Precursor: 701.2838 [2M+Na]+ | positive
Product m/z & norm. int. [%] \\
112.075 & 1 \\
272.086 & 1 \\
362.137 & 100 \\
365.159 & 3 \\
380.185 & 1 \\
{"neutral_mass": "339.1471", "formula": "C20H21NO4", "groups": "carboxylic acid; amide; methoxy; benzene ring", "smiles": "COc1ccc2c(c1)N(C(=O)c1cccc(CC(=O)O)c1)CCCC2", "instrument": "Bruker timsTOF Pro 2", "collision_energy": "60 eV", "ccs": "296.1"}
